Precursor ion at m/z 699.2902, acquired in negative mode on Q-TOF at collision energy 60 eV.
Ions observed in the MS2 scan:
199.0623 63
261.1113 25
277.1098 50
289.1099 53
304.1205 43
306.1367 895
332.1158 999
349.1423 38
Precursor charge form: [2M-H]-
Mass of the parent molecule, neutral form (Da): 350.1491
Formula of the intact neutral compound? C18H18N6O2
MS2 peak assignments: 349.1423 C18H17N6O2-, 332.1158 C18H14N5O2-, 306.1367 C17H16N5O-, 304.1205 C17H14N5O-, 289.1099 C17H13N4O-, 277.1098 C16H13N4O-, 199.0623 C10H7N4O-
Present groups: amide, urea, benzene ring
Structure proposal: Cc1nc(-c2cccc(NC(=O)c3ccc(CNC(N)=O)cc3)c2)n[nH]1
